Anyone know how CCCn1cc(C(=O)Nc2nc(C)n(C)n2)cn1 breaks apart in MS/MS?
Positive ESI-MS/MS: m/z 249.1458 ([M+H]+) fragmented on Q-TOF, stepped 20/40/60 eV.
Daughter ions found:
**major, 30-100%** 95.024 189.089 231.136 249.146
**moderate, 5-30%** 69.045 111.092 137.071 139.062
Collision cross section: 161.4
